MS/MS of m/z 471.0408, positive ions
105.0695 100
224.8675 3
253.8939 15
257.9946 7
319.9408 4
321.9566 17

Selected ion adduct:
[M+H]+
Anyone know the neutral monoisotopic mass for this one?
470.0333
Write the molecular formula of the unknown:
C19H23BrN2O3S2
Fragment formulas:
321.9566 C10H13BrNO2S2+; 319.9408 C10H11BrNO2S2+; 253.8939 C5H5BrNO2S2+; 105.0695 C8H9+
Notes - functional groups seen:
amide, sulfonamide, benzene ring, piperidine, thiophene, aryl bromide
Best-matching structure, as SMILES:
Cc1ccccc1CNC(=O)C1(C)CCN(S(=O)(=O)c2ccc(Br)s2)CC1
Title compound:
1-[(5-BROMOTHIOPHEN-2-YL)SULFONYL]-4-METHYL-N-[(2-METHYLPHENYL)METHYL]PIPERIDINE-4-CARBOXAMIDE
Instrument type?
Orbitrap ID-X
CE:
NCE 30
